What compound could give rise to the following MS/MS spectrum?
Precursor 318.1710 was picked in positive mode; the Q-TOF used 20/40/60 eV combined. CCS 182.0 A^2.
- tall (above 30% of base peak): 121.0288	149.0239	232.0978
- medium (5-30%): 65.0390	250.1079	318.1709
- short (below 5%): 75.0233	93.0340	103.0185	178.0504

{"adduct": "[M+H]+", "neutral_mass": "317.1627", "precursor_ion": "C18H24NO4+", "formula": "C18H23NO4", "rdbe": "8", "groups": "carboxylic acid; amide; benzene ring; piperidine", "smiles": "O=C(O)c1cccc(C(=O)N2CCC(OC3CCCC3)CC2)c1"}
